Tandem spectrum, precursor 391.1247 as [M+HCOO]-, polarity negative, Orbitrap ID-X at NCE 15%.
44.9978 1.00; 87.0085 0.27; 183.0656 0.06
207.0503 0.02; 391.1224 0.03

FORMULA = C15H22O9
NAME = 2-[(4-hydroxy-3,5-dimethoxyphenyl)methoxy]-6-(hydroxymethyl)oxane-3,4,5-triol
SMILES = OCC1OC(OCc2cc(OC)c(O)c(OC)c2)C(O)C(O)C1O
